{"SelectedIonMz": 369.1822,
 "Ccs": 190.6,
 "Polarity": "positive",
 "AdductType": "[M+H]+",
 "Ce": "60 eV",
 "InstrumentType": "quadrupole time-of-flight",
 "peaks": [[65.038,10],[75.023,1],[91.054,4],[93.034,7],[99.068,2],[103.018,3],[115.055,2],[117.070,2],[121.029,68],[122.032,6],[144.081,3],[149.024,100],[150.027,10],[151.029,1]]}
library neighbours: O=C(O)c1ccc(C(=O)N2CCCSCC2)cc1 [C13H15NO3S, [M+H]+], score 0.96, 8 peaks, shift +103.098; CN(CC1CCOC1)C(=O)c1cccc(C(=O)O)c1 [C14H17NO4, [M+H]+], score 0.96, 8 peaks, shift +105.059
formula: C21H24N2O4
precursor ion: C21H25N2O4+
diagnostic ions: 91.054 = benzyl/tropylium
smiles: CN(CC1OCCN(C)C1c1ccccc1)C(=O)c1cccc(C(=O)O)c1
name: 3-[methyl({[(2S,3S)-4-methyl-3-phenylmorpholin-2-yl]methyl})carbamoyl]benzoic acid
